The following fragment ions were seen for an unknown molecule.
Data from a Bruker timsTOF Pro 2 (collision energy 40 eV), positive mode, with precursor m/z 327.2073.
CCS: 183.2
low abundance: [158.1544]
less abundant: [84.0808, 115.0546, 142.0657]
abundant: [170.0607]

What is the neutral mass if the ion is [M+H]+? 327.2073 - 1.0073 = 326.2000 Da.
10 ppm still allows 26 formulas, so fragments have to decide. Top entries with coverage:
C20H26N2O2 +1.8 ppm, 100%
C10H24F2N8O2 +3.1 ppm, 83%
C15H27ClN6 +4.4 ppm, 80%
Record: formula C20H26N2O2; mass accuracy +1.8 ppm; RDBE 9; chosen by fragment support.
Candidate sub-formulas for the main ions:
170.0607 C11H8NO+, loss of C9H19NO
158.1544 C9H20NO+, loss of C11H7NO
142.0657 C10H8N+, loss of C10H19NO2
84.0808 C5H10N+, loss of C15H17NO2; tetrahydropyridinium (piperidine type)
Structural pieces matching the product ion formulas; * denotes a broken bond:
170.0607 *C(=O)c1c[nH]cc1-c1ccccc1
158.1544 *N1CCC(OCC(C)C)CC1
142.0657 *c1c[nH]cc1-c1ccccc1
84.0808 *C1CCN(*)CC1
The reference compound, CC(C)COC1CCN(C(=O)c2c[nH]cc2-c2ccccc2)CC1, has the formula C20H26N2O2.
